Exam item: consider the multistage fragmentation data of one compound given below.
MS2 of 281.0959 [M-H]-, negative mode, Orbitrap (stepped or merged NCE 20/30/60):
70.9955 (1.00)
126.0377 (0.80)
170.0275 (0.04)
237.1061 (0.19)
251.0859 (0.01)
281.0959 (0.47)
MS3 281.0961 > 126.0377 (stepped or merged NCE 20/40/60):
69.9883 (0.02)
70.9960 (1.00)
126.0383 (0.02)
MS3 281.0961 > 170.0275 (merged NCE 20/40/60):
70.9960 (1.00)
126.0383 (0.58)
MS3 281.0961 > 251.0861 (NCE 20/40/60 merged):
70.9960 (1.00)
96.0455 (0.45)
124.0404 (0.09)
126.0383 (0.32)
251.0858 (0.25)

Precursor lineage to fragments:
C13H17N2O3S- -(C7H9NO3)-> C6H8NS-
C13H17N2O3S- -(CH2O)-> C12H15N2O2S-
formula: C13H18N2O3S
smiles: Cc1nc(CC)sc1C(=O)N1CCC(C)(C(=O)O)C1
